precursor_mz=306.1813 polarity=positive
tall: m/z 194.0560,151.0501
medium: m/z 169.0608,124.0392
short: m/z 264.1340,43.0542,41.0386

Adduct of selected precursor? [M+H]+
Neutral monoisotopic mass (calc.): 305.1739
What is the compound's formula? C16H23N3O3
Can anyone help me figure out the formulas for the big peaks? 194.0560 C8H8N3O3+; 43.0542 C3H7+
Inferred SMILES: C(C)COc1ccnc2c1c(=O)n(CCC(C)C)c(=O)n2C
MS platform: Orbitrap ID-X
Which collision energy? 60% (normalized)
